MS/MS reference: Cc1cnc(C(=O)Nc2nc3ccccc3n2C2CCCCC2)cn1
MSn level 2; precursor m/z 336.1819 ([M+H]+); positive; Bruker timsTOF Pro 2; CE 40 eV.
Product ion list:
Dominant (>30%): 93.045 [C5H5N2+],95.061 [C5H7N2+],121.041 [C6H5N2O+],160.052 [C8H6N3O+],254.104 [C13H12N5O+] | Intermediate (5-30%): 83.086 [C6H11+],135.056,236.093 [C13H10N5+] | Minor (<5%): 66.034,134.071 [C7H8N3+]
Collision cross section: 181.4
